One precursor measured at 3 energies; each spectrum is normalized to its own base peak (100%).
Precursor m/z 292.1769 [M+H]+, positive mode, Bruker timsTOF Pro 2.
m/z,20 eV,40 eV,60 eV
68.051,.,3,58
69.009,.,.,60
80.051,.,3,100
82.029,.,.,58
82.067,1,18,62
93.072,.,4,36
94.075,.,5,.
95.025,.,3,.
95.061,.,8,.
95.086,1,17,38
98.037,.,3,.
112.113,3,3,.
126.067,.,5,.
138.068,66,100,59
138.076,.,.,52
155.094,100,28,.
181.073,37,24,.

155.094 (C6H11N4O+) dominates at low energy and 80.051 (C5H6N+) at high energy.
Q: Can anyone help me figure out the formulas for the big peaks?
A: 181.073 C7H9N4O2+; 155.094 C6H11N4O+; 138.076 C5H8N5+; 138.068 C6H8N3O+; 95.086 C7H11+; 82.029 C4H4NO+; 80.051 C5H6N+; 69.009 C2HN2O+
Q: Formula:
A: C14H21N5O2
Q: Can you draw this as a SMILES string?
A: CC1CC=CCC1NC(=O)NCc1n[nH]c(=O)n1C1CC1
